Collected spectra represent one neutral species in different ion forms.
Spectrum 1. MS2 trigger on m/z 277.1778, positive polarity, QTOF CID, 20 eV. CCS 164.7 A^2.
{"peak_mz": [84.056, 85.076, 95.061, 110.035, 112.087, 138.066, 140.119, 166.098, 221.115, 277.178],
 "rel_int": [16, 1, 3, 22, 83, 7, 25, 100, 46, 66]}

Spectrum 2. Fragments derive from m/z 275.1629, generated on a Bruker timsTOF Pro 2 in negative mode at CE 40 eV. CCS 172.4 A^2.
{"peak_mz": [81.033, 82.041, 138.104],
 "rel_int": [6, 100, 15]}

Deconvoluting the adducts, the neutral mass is 276.1705 from 277.1778 as [M+H]+; 276.1702 from 275.1629 as [M-H]-.
Q: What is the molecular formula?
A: C13H20N6O
Q: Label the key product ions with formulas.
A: from the [M-H]- precursor, 138.104 C7H12N3-; 82.041 C3H4N3-
Q: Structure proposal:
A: CCn1cc(NC(=O)Nc2ccnn2CC(C)C)cn1
Q: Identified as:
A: 3-(1-ethyl-1H-pyrazol-4-yl)-1-[1-(2-methylpropyl)-1H-pyrazol-5-yl]urea
